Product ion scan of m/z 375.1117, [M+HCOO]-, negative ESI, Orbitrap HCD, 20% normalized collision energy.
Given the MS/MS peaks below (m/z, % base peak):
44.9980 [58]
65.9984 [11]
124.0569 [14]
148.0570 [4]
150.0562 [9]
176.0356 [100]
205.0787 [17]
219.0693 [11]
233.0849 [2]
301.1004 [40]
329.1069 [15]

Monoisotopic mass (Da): 330.1128
What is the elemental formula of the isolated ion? C17H16FN4O5-
What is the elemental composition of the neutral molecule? C16H15FN4O3
Structure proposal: n1nn(CC(O)c2ccco2)cc1C(=O)Nc1cccc(F)c1C
